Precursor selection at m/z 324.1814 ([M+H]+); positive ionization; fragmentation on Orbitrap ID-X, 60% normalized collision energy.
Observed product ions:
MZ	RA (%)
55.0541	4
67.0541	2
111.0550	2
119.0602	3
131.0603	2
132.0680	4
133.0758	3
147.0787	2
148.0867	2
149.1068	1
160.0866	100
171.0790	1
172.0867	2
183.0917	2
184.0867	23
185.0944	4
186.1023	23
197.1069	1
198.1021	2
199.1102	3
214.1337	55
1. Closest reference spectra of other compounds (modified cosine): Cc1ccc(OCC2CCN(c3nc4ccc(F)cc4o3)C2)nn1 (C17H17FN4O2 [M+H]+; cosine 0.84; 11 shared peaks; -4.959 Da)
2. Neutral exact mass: 323.1746
3. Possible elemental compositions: C18H29NS2 (-0.1 ppm), C10H25N7O3S (+0.5 ppm), C10H22F5N5O (-1.0 ppm), C18H21N5O (-1.5 ppm); 10 CHNOPSFCl formulas within 5 ppm
4. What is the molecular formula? C18H21N5O
5. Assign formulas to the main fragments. 214.1337 C13H16N3+; 186.1023 C11H12N3+; 185.0944 C11H11N3+; 184.0867 C11H10N3+; 160.0866 C9H10N3+; 132.0680 C8H8N2+; 119.0602 C7H7N2+; 55.0541 C4H7+
6. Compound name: 1-methyl-2-(3-{[(6-methylpyridazin-3-yl)oxy]methyl}pyrrolidin-1-yl)-1H-1,3-benzodiazole
7. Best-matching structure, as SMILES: Cc1ccc(OCC2CCN(c3nc4ccccc4n3C)C2)nn1
